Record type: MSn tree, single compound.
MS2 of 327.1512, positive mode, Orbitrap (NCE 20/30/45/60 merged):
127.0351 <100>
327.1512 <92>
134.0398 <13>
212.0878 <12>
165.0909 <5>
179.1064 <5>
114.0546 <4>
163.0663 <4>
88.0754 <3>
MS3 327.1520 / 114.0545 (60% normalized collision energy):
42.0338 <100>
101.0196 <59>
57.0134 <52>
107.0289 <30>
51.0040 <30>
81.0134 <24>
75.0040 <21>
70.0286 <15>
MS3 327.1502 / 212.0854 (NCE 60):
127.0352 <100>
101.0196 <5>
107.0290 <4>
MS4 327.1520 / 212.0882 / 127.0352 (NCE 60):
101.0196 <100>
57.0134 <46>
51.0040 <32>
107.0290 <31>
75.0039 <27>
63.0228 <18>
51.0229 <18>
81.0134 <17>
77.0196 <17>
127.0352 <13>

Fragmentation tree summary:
C16H21F2N2O3+, minus C11H13F2NO gives C5H8NO2+
C16H21F2N2O3+, minus C5H9NO2 gives C11H12F2NO+, minus C4H7NO gives C7H5F2+
Adduct	[M+H]+
Formula	C16H20F2N2O3
Smiles	O=C(C1CN(Cc2ccc(F)c(F)c2)CCO1)N1CCOCC1
